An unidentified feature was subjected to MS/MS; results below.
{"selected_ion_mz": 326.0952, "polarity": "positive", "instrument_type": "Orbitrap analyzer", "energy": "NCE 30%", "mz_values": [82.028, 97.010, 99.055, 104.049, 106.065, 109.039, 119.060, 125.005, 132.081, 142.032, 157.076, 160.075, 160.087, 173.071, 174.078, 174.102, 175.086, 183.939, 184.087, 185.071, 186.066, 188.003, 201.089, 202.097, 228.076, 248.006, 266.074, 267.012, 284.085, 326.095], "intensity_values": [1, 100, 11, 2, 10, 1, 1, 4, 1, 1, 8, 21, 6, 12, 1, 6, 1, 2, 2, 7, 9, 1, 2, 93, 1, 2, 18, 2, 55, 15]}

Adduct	[M+H]+
Neutral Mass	325.0885
Precursor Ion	C17H16N3O2S+
Fragments	284.085 C15H14N3OS+; 266.074 C15H12N3S+; 202.097 C11H12N3O+; 186.066 C10H8N3O+; 185.071 C11H9N2O+; 160.075 C10H10NO+; 106.065 C7H8N+; 97.010 C5H5S+
Formula	C17H15N3O2S
Rdbe	12
Groups	lactam, benzene ring, thiophene
Smiles	O=C1CC(c2noc(Cc3cccs3)n2)CN1c1ccccc1
